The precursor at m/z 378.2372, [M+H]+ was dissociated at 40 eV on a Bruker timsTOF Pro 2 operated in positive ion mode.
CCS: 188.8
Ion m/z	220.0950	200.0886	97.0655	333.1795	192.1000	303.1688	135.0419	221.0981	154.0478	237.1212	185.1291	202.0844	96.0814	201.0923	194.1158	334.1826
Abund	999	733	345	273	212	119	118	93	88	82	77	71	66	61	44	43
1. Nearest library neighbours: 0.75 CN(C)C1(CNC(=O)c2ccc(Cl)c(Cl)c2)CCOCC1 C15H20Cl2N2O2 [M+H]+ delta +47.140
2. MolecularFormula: C18H30F3N3O2
3. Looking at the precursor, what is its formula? C18H31F3N3O2+
4. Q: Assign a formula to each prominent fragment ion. 220.0950 C10H13F3NO+, 200.0886 C10H12F2NO+, 97.0655 C6H9O+
5. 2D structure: CN(C)C1(CNC(=O)N2CCC(C(F)(F)F)C3(CCC3)C2)CCOCC1
